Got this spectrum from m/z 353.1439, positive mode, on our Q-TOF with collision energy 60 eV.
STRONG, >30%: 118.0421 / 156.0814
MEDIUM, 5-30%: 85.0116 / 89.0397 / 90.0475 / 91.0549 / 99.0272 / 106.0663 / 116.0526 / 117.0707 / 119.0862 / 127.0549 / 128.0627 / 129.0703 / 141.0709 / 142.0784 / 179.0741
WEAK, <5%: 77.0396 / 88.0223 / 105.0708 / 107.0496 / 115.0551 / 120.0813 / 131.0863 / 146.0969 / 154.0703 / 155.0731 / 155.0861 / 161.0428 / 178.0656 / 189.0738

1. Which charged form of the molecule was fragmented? [M+H]+
2. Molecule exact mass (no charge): 352.1358
3. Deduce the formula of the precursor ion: C19H21N4OS+
4. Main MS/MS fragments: 156.0814 C11H10N+, 106.0663 C7H8N+, 99.0272 C5H7S+, 91.0549 C7H7+, 90.0475 C7H6+
5. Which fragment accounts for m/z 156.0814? C11H10N+
6. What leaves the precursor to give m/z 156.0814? C8H11N3OS
7. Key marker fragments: 91.0549 = benzyl/tropylium; 77.0396 = phenyl
8. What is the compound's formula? C19H20N4OS
9. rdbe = 12
10. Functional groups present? amide; thioether; benzene ring
11. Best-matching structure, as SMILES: c1(C(=O)NC2CCSCC2)ccc(Cn2nnc3ccccc32)cc1
